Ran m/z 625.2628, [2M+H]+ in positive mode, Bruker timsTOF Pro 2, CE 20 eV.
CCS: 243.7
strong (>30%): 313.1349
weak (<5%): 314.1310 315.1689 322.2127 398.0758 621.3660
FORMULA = C18H17FN2O2
FRAGMENTS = 313.1349 C18H18FN2O2+
